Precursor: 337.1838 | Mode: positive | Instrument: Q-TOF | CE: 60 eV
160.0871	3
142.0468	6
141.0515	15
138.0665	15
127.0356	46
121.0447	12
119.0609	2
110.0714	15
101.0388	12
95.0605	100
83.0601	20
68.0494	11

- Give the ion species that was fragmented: [M+H]+
- Formula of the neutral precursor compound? C17H22F2N4O
- Fragment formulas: 138.0665 C6H8N3O+, 127.0356 C7H5F2+, 110.0714 C5H8N3+, 95.0605 C5H7N2+, 83.0601 C4H7N2+
- Inferred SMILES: Cn1cc(CNC(=O)NC(c2ccc(F)cc2F)C(C)(C)C)cn1
